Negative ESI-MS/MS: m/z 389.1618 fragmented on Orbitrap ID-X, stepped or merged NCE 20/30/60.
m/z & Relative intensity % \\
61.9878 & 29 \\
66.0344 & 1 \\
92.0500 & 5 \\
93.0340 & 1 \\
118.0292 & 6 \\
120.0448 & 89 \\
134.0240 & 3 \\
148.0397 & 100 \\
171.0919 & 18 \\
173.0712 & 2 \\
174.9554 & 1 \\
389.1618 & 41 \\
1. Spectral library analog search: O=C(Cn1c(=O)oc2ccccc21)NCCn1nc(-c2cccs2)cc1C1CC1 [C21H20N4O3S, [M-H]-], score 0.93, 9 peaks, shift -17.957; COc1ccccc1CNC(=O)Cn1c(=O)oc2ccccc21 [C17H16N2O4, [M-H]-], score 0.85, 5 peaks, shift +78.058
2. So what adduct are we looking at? [M-H]-
3. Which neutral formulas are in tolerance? C22H22N4O3 (-0.3 ppm), C12H28FN4O7P (+2.9 ppm), C18H31Cl2F3O (-3.4 ppm); 56 CHNOPSFCl formulas within 5 ppm
4. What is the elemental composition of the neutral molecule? C22H22N4O3
5. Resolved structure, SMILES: Cc1nn(CCNC(=O)Cn2c(=O)oc3ccccc32)c(C)c1-c1ccccc1
